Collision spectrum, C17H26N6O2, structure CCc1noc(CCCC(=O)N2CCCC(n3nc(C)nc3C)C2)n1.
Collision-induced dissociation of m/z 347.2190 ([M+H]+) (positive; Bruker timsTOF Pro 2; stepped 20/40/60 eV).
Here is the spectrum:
71.061: 12
84.081: 43
96.045: 5
98.072: 13
111.056: 8
138.092: 10
139.051: 11
139.088: 12
167.082: 100
181.146: 2
208.016: 2
210.031: 2
236.047: 4
250.155: 14
347.219: 94
